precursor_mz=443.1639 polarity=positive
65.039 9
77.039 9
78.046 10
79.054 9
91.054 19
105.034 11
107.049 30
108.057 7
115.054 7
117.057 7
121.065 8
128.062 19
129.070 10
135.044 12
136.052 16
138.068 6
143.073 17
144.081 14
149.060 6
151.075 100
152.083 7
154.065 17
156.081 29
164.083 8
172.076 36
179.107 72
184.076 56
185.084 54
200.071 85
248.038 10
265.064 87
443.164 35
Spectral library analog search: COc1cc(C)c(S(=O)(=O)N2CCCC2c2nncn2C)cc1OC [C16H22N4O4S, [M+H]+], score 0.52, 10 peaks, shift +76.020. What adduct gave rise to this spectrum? [M+H]+. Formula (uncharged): C23H26N2O5S. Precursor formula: C23H27N2O5S+. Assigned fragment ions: 265.064 C12H13N2O3S+; 179.107 C11H15O2+; 151.075 C9H11O2+. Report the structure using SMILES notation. C1Cn2c(=O)cc(C)c3cc(S(=O)(=O)NC(C)Cc4ccc(OC)c(OC)c4)cc1c32. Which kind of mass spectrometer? Orbitrap ID-X, MSn scans merged into one pseudo-MS2. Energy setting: merged NCE 20/40/45/60.
